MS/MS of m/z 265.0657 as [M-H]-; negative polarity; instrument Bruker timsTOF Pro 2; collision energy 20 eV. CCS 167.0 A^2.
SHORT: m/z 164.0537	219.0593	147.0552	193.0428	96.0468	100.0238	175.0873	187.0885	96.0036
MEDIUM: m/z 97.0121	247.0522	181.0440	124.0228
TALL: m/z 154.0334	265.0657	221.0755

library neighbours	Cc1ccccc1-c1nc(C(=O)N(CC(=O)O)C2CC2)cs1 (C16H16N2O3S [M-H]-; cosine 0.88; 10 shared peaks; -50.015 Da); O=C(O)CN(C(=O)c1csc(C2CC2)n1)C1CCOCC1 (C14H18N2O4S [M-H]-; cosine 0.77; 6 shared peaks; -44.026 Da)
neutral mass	266.0725
candidate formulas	C12H14N2O3S (+1.7 ppm), C10H16F2N2S2 (+2.6 ppm), C7H9F3N6O2 (-3.5 ppm), C10H16FO5P (+3.9 ppm), C9H12F2N2O5 (+5.8 ppm); 31 CHNOPSFCl formulas within 10 ppm
formula	C12H14N2O3S
groups	carboxylic acid, amide, thiazole
smiles	O=C(O)CN(C(=O)c1csc(C2CC2)n1)C1CC1
